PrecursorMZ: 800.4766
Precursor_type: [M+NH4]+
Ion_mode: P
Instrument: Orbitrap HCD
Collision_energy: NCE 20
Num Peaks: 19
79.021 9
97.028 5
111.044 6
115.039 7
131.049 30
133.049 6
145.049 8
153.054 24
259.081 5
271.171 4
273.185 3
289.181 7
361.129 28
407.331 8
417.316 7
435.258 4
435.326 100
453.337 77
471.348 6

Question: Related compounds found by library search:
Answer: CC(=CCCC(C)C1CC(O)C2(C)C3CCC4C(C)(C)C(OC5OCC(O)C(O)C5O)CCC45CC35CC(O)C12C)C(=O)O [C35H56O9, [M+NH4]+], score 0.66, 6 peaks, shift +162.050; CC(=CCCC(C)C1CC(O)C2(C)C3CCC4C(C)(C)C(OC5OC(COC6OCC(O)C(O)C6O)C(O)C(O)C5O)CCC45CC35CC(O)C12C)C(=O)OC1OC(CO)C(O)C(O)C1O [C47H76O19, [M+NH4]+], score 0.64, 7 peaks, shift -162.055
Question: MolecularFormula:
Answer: C41H66O14
Question: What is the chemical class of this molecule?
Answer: Steroidal glycosides
Question: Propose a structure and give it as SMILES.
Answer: CC(=CCCC(C)C1CC(O)C2(C)C3CCC4C(C)(C)C(OC5OCC(O)C(O)C5OC5OC(CO)C(O)C(O)C5O)CCC45CC35CC(O)C12C)C(=O)O
